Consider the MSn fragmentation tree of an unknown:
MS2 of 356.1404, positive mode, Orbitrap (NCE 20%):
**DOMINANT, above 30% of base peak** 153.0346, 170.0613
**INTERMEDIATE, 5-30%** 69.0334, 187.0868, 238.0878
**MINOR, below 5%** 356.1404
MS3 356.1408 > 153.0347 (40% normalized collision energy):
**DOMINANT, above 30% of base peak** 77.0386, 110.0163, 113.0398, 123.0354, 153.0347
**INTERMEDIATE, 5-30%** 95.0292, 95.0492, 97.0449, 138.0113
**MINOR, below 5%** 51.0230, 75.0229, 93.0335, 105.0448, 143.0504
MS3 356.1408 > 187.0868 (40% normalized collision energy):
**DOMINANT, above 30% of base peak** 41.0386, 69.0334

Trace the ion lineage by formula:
C19H19FN3O3+ -(C11H13N3O)-> C8H6FO2+
C19H19FN3O3+ -(C8H8FNO2)-> C11H11N2O+
1. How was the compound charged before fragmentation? [M+H]+
2. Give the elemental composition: C19H18FN3O3
3. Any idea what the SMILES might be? COc1ccc(C(=O)NCC(C)c2nc(-c3ccccc3)no2)c(F)c1
